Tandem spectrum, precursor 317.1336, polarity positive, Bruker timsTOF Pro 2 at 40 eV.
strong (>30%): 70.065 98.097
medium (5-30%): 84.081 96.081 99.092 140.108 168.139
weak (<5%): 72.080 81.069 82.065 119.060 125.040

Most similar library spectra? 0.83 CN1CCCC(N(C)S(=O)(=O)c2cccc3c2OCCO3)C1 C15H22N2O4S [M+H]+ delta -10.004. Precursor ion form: [M+H]+. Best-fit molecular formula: C14H21FN2O3S. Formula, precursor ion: C14H22FN2O3S+. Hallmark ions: 84.081 = tetrahydropyridinium (piperidine type). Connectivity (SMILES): COc1cc(S(=O)(=O)N(C)C2CCCN(C)C2)ccc1F.
